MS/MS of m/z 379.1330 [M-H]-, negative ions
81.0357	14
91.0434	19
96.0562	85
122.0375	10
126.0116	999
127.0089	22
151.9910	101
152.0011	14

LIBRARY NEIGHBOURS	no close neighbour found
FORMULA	C21H21ClN4O
FRAGMENTS	151.9910 C7H3ClNO-; 126.0116 C6H5ClN-; 96.0562 C4H6N3-
SMILES	Cc1cnn(C2CCCc3ccccc32)c1NC(=O)Cc1ccc(Cl)cn1
INSTRUMENT	Bruker timsTOF Pro 2
COLLISION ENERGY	60 eV
CCS	192.4
